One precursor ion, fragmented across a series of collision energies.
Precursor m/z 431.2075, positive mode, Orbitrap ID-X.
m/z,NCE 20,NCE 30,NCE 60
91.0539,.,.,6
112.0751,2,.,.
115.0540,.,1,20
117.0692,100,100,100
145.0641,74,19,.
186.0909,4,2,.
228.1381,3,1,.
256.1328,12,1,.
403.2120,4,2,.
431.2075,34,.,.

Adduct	[M+H]+
Fragments	145.0641 C10H9O+; 117.0692 C9H9+; 115.0540 C9H7+
Formula	C25H26N4O3
Smiles	c1(-c2noc(C3CCN(C(=O)C4(c5ccccc5)CC4)CC3)n2)ccc(NC(C)=O)cc1
Name	N-(4-{5-[1-(1-PHENYLCYCLOPROPANECARBONYL)PIPERIDIN-4-YL]-1,2,4-OXADIAZOL-3-YL}PHENYL)ACETAMIDE
